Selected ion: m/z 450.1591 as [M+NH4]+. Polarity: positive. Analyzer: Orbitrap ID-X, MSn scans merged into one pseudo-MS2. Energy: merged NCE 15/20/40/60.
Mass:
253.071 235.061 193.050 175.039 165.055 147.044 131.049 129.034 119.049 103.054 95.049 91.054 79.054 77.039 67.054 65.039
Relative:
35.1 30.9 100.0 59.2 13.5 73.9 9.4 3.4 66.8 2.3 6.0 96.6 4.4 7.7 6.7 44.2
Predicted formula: C18H24O12
How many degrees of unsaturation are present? 7
NP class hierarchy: Terpenoids / Monoterpenoids
Chemical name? Asperulosidic acid
Output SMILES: C(=O)(O)C1=COC(OC2OC(CO)C(O)C(O)C2O)C2C(COC(C)=O)=CC(O)C12
Occurs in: Morinda citrifolia, Morinda elliptica, Morinda coreia, Galium mollugo and others
